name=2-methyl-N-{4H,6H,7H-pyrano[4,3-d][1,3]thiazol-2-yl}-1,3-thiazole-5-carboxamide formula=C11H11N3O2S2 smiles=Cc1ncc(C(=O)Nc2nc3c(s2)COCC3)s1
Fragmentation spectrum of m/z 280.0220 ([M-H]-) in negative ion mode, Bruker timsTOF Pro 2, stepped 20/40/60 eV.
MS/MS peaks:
- > 30 %: 150.9973 [C6H3N2OS-], 250.0115 [C10H8N3OS2-]
- 5–30 %: 166.0081, 208.9846 [C8H5N2OS2-], 280.0227 [C11H10N3O2S2-]
- ≤ 5 %: 98.0075 [C4H4NS-], 252.0068
Collision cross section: 164.6
